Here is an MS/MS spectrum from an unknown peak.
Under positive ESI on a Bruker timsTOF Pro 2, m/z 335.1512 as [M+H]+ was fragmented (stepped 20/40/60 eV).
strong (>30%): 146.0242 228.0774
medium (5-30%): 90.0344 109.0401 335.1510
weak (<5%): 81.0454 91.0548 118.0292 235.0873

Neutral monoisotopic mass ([M+H]+): 335.1512 - 1.0073 = 334.1439 Da
With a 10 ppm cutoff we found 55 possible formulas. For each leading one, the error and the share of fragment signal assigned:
C12H18N10S +0.8 ppm, 100%
C19H18N4O2 +2.8 ppm, 100%
C14H19ClN8 +5.4 ppm, 100%
The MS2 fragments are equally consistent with C19H18N4O2 and with C12H18N10S; C19H18N4O2 is the formula (+2.8 ppm, RDBE 13).
Interpretation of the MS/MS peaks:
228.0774 C12H10N3O2+, loss of C7H9N
146.0242 C8H4NO2+, loss of C11H15N3
109.0401 C5H5N2O+, loss of C14H14N2O
90.0344 C6H4N+, loss of C13H15N3O2
Annotated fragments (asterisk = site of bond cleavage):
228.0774 *C(=O)c1ccccc1NC(=O)c1cncn1C
146.0242 *C(=O)Nc1ccccc1C(*)=O
109.0401 *C(=O)c1cncn1C
Annotation: Cc1cccc(NC(=O)c2ccccc2NC(=O)c2cncn2C)c1, C19H18N4O2
